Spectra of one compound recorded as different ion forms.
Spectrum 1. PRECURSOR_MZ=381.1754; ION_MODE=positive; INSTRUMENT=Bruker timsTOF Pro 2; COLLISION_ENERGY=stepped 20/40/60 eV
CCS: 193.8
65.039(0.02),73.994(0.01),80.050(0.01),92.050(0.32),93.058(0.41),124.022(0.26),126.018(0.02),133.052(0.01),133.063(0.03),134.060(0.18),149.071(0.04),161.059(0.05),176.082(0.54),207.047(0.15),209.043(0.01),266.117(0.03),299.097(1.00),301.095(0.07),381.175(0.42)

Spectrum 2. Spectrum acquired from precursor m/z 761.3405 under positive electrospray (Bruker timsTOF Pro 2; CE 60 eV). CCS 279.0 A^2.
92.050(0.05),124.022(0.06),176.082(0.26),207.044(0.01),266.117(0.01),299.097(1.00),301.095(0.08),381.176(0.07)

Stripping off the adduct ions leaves 380.1681 from 381.1754 as [M+H]+; 380.1666 from 761.3405 as [2M+H]+.
1. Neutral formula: C21H24N4OS
2. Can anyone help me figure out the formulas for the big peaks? from the [M+H]+ precursor, 299.097 C15H15N4OS+; 176.082 C9H10N3O+; 124.022 C6H6NS+; 93.058 C6H7N+; 92.050 C6H6N+
3. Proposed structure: COc1ccc(-c2nnc(SCc3cccnc3)n2C2CCCCC2)cc1
